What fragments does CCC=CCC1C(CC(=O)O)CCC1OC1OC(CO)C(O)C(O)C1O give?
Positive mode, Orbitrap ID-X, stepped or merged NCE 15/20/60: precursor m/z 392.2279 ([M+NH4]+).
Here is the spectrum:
{(57.0697,4%) [C4H9+] / (79.0540,23%) [C6H7+] / (81.0696,5%) [C6H9+] / (83.0489,6%) [C5H7O+] / (85.0282,10%) [C4H5O2+] / (93.0696,23%) [C7H9+] / (107.0853,8%) [C8H11+] / (125.0595,5%) [C7H9O2+] / (135.1168,40%) [C10H15+] / (139.0756,4%) [C8H11O2+] / (141.0911,6%) [C8H13O2+] / (177.1278,13%) [C12H17O+] / (195.1383,100%) [C12H19O2+] / (213.1492,8%) [C12H21O3+]}
